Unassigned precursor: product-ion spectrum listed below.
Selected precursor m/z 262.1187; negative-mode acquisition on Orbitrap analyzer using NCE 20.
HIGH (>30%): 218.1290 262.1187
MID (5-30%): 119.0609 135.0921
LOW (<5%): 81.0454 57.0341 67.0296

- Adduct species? [M-H]-
- What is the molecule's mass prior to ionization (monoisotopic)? 263.1270
- Elemental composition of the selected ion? C13H16N3O3-
- Assigned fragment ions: 218.1290 C12H16N3O-, 135.0921 C8H11N2-, 119.0609 C7H7N2-
- Formula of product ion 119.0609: C7H7N2-
- Can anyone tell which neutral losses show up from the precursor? CO2 (carbon dioxide) to 218.1290
- Neutral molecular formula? C13H17N3O3
- From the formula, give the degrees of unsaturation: 7
- Substructures: carboxylic acid, lactam, imidazole
- Structure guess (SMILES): Cn1cncc1C1C(C(=O)O)CCC(=O)N1C1CC1
